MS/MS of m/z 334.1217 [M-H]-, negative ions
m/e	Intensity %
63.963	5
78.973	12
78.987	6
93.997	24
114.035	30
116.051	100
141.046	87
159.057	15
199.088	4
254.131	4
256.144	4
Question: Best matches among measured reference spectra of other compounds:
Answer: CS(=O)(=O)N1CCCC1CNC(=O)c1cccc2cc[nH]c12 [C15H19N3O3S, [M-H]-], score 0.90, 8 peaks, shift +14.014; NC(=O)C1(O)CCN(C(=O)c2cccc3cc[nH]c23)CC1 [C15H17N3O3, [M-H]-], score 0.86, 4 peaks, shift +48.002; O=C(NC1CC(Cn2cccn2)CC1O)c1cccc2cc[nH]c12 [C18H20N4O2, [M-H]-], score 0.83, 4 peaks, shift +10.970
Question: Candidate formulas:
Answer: C16H21N3O3S (-4.1 ppm), C11H24F2NO6P (-5.8 ppm), C11H16F3N7O2 (-8.3 ppm), C13H18N7O2P (+9.0 ppm); 61 CHNOPSFCl formulas within 10 ppm
Question: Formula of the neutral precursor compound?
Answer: C16H21N3O3S
Question: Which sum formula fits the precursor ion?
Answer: C16H20N3O3S-
Question: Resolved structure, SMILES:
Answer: CS(=O)(=O)N1CCC(CNC(=O)c2cccc3cc[nH]c23)CC1
Question: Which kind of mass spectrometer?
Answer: Bruker timsTOF Pro 2
Question: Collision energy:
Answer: 60 eV
Question: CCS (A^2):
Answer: 172.8
